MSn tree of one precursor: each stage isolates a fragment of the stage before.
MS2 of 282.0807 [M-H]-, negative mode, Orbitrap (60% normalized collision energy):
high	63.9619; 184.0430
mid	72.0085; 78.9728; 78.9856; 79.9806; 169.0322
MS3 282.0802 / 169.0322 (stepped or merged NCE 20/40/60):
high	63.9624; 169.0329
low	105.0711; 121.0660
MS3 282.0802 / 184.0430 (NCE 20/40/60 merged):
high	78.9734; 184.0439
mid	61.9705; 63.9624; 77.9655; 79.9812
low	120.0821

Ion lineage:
C13H16NO4S-, minus C5H7NO2 gives C8H9O2S-
C13H16NO4S-, minus C5H6O2 gives C8H10NO2S-
FORMULA: C13H17NO4S
SMILES: O=S(=O)(NC(CC=C)C(=O)O)c1ccccc1CC
